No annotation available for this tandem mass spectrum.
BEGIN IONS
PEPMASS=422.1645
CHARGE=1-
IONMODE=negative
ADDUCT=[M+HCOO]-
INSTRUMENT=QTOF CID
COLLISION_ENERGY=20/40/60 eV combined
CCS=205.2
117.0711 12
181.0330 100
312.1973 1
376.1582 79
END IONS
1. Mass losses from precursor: CH2O2 (formic acid from the adduct) to 376.1582
2. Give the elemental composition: C20H27NO4S
3. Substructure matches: amide; sulfone; benzene ring
4. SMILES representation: O=C(NC1CCOC2(CCCCC2)C1)C1CCS(=O)(=O)c2ccccc21
5. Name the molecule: N-{1-oxaspiro[5.5]undecan-4-yl}-1,1-dioxo-3,4-dihydro-2H-1lambda6-benzothiopyran-4-carboxamide
